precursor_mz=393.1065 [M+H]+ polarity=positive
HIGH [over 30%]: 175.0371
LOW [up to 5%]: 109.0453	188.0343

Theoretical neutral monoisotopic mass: 392.0984
Which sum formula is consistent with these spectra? C19H15F3N2O4
What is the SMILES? CN(Cc1ccc(OC(F)(F)F)cc1)C(=O)c1ccc2c(c1)C(=O)N(C)C2=O
Name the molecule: N,2-dimethyl-1,3-dioxo-N-{[4-(trifluoromethoxy)phenyl]methyl}-2,3-dihydro-1H-isoindole-5-carboxamide
Which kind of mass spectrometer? Bruker timsTOF Pro 2
Collision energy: 40 eV
CCS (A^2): 194.5
